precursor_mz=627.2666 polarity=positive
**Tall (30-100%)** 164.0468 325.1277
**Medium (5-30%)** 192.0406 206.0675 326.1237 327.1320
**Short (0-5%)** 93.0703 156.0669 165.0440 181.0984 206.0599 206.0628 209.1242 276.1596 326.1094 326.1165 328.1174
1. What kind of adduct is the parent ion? [2M+Na]+
2. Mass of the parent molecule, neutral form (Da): 302.1379
3. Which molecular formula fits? C15H18N4O3
4. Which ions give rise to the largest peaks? 325.1277 C15H18N4NaO3+, 192.0406 C8H6N3O3+
5. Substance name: 2-(5-cyano-3-methyl-2,6-dioxo-1,2,3,6-tetrahydropyrimidin-1-yl)-N-(3-ethylpent-1-yn-3-yl)acetamide
6. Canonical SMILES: C#CC(CC)(CC)NC(=O)Cn1c(=O)c(C#N)cn(C)c1=O
7. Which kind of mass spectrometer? Bruker timsTOF Pro 2
8. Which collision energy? 60 eV
9. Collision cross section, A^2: 240.7
